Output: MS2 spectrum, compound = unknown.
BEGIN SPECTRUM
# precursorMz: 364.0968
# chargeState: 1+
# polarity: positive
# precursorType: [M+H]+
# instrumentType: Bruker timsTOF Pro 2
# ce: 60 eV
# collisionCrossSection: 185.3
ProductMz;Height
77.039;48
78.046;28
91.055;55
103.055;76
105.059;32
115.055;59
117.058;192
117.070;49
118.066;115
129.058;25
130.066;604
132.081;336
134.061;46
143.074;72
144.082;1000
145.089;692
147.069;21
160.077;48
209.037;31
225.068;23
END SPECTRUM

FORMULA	C16H17N3O5S
GROUPS	aniline nitrogen, nitro, sulfonamide, benzene ring
SMILES	NS(=O)(=O)c1ccc2c(c1)CCN2CCOc1ccccc1[N+](=O)[O-]
